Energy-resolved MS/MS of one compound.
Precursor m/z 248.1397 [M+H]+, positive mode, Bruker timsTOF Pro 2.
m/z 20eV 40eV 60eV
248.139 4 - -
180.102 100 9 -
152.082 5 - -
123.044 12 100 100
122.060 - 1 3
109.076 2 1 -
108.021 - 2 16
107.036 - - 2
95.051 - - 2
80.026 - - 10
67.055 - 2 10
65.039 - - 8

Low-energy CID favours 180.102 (C10H14NO2+), whereas high-energy CID favours 123.044 (C7H7O2+).
FRAGMENTS: 180.102 C10H14NO2+, 123.044 C7H7O2+, 67.055 C5H7+
FORMULA: C13H17N3O2
SMILES: CCc1ccc(C(=O)NC(C)Cn2cccn2)o1
